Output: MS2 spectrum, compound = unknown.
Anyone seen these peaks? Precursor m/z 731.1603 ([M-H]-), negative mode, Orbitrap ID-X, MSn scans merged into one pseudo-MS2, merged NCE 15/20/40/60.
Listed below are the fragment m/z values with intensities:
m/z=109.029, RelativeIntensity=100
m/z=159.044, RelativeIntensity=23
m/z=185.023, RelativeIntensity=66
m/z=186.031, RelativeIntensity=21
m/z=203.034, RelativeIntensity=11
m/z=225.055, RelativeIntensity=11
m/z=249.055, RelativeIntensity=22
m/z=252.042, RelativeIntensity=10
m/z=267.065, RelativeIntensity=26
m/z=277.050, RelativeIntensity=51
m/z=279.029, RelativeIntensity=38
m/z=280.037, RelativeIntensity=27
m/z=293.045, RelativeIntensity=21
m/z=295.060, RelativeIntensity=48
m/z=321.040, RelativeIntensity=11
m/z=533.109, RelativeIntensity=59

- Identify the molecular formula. C37H32O16
- Structure, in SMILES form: O(C(=O)C=Cc1ccc(O)c2c1C(C(=O)OC(Cc1ccc(O)c(O)c1)C(=O)OC)C(c1ccc(O)c(O)c1)O2)C(Cc1ccc(O)c(O)c1)C(=O)O
- Which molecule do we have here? 9''-Methyl salvianolate B
